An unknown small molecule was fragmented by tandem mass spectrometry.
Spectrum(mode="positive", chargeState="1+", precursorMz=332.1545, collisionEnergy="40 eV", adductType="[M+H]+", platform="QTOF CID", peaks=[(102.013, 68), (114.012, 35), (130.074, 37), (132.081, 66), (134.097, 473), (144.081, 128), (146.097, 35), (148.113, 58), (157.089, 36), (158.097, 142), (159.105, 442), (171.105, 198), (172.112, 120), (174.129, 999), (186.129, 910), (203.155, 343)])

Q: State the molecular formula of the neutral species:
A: C16H21N5OS
Q: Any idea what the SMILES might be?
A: CN(C)c1cccc(C2CCCN2CC(=O)Nc2nncs2)c1
